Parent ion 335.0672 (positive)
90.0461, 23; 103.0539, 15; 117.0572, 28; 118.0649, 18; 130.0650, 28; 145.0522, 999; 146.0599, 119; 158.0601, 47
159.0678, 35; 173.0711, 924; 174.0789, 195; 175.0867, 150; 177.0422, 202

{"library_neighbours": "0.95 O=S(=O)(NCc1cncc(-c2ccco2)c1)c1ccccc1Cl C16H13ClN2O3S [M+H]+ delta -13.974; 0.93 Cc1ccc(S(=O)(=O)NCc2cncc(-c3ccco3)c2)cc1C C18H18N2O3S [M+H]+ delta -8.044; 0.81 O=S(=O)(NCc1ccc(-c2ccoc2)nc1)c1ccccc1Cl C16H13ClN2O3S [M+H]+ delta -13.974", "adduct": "[M+H]+", "candidate_formulas": "C13H13F3N2O3S (+0.1 ppm), C9H19ClN2O7S (-0.7 ppm), C13H11ClF4N4 (-2.7 ppm), C10H15ClN6O3S (-4.7 ppm), C15H14ClF3O3 (+4.7 ppm); 51 CHNOPSFCl formulas within 5 ppm", "formula": "C13H13F3N2O3S", "smiles": "O=S(=O)(CCC(F)(F)F)NCc1cncc(-c2ccco2)c1", "instrument": "Orbitrap ID-X", "collision_energy": "NCE 60"}
